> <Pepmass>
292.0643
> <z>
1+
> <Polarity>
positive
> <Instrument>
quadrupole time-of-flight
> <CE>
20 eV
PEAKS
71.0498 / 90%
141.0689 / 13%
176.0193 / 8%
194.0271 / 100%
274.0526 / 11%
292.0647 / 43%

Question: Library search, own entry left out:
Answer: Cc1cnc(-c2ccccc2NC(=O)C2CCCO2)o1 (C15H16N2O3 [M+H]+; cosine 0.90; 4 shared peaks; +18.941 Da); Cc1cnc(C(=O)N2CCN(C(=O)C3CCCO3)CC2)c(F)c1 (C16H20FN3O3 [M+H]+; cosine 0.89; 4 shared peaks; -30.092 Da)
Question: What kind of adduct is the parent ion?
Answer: [M+H]+
Question: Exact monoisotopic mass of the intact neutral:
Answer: 291.0565
Question: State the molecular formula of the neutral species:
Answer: C14H13NO4S
Question: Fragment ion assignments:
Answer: 274.0526 C14H12NO3S+; 194.0271 C9H8NO2S+; 71.0498 C4H7O+
Question: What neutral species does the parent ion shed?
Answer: H2O (water) to 274.0526
Question: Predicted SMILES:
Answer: O=C(O)c1cc2cc(NC(=O)C3CCCO3)ccc2s1
